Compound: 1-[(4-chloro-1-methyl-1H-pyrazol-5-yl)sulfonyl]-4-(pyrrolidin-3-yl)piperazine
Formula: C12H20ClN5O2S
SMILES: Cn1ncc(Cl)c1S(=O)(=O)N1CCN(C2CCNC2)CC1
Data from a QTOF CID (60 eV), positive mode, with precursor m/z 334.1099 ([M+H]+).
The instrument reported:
STRONG, >30%: 83.0612 [C4H7N2+]; 85.0765 [C4H9N2+]; 97.0770 [C5H9N2+]; 129.0222
MEDIUM, 5-30%: 70.0658 [C4H8N+]; 82.0655 [C5H8N+]; 84.0813 [C5H10N+]; 96.0813 [C6H10N+]; 99.0919 [C5H11N2+]; 109.0769 [C6H9N2+]; 127.1115; 277.0518 [C9H14ClN4O2S+]
CCS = 169.9
